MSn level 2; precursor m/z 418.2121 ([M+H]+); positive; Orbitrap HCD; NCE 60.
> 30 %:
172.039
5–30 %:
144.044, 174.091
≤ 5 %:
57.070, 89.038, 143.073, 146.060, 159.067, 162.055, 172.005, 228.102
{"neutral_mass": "417.2052", "formula": "C25H27N3O3", "rdbe": "14", "groups": "amide; methoxy; benzene ring; pyridine; indole", "smiles": "COc1ccc2[nH]cc(CCNC(=O)c3cn(CC(C)C)c(=O)c4ccccc34)c2c1"}
